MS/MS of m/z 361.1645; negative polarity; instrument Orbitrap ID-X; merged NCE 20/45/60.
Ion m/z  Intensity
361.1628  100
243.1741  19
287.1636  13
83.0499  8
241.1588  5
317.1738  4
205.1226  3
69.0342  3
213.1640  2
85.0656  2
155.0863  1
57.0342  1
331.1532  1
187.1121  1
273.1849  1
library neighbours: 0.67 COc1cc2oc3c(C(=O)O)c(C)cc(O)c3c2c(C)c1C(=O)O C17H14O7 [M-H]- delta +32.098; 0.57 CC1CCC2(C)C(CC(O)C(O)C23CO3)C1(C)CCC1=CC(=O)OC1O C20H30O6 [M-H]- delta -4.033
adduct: [M-H]-
neutral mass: 362.1729
formula: C20H26O6
smiles: C12CC(O)C=C3C(=O)OCC31CCC(C)C2(C)CCC1=CC(O)OC1=O
